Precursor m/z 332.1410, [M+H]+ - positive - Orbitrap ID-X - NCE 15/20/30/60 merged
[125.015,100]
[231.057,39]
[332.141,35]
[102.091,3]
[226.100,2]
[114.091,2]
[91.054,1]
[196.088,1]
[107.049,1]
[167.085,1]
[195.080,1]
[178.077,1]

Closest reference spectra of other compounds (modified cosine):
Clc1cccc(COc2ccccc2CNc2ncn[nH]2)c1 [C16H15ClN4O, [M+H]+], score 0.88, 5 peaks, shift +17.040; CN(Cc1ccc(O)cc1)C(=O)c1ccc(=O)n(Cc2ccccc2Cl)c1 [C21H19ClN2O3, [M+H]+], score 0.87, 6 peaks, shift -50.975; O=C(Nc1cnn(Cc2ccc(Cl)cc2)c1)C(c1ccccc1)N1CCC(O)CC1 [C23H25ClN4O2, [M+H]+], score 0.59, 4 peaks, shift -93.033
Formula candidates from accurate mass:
C19H22ClNO2 (-0.6 ppm), C10H26N3O5PS (+1.9 ppm), C15H20F3N3S (+2.2 ppm), C9H25N5O4S2 (-3.2 ppm), C20H17N3O2 (+5.0 ppm); 26 CHNOPSFCl formulas within 5 ppm
Determine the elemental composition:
C19H22ClNO2
Which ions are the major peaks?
231.057 C14H12ClO+, 125.015 C7H6Cl+
Output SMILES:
Clc1ccc(COc2ccccc2CNCC2CCCO2)cc1
What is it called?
N-{2-[(4-chlorobenzyl)oxy]benzyl}-N-(tetrahydro-2-furanylmethyl)amine
